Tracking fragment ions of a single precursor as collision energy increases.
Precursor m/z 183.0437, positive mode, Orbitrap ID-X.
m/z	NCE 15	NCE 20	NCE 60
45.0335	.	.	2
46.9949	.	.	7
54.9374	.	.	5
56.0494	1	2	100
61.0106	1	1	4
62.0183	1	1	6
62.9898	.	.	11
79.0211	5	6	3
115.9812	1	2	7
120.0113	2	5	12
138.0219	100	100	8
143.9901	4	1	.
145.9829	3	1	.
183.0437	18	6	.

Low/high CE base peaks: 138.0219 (C3H8NO3S+) / 56.0494 (C3H6N+).
Adduct: [M+H]+
Fragments: 138.0219 C3H8NO3S+; 120.0113 C3H6NO2S+; 62.9898 CH3OS+; 56.0494 C3H6N+
Formula: C4H10N2O4S
Class: Organosulfonic acids and derivatives
Smiles: NC(=O)CNCCS(=O)(=O)O
